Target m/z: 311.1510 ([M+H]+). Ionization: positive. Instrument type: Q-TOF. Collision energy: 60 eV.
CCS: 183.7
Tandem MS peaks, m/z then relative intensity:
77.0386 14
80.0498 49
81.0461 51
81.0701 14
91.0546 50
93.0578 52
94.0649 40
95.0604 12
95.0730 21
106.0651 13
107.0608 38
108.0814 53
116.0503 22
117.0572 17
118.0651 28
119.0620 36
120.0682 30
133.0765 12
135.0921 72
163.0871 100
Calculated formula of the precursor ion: C17H19N4O2+. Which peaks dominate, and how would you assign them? 163.0871 C9H11N2O+, 135.0921 C8H11N2+, 93.0578 C6H7N+, 91.0546 C7H7+, 81.0461 C4H5N2+. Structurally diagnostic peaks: 91.0546 = benzyl/tropylium; 77.0386 = phenyl. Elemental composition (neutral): C17H18N4O2. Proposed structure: O=C1NCc2ccc(NC(=O)c3n[nH]c4c3CCCCC4)cc21.
